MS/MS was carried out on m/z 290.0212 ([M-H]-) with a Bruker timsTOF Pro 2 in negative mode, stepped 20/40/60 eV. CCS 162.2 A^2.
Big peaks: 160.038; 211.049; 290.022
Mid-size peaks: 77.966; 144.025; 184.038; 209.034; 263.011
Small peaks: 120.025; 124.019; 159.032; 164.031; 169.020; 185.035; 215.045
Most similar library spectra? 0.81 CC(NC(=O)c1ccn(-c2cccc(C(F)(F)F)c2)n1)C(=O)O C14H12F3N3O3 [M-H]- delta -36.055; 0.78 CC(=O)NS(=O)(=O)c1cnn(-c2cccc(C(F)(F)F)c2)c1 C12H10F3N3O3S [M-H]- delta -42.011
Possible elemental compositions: C10H8F3N3O2S (-1.6 ppm), C9H13ClF3NO2S (-7.9 ppm), C8H16ClFNO3PS (+8.1 ppm); 55 CHNOPSFCl formulas within 10 ppm
What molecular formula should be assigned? C10H8F3N3O2S
Any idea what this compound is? 1-[3-(trifluoromethyl)phenyl]-1H-pyrazole-4-sulfonamide
Annotated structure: NS(=O)(=O)c1cnn(-c2cccc(C(F)(F)F)c2)c1
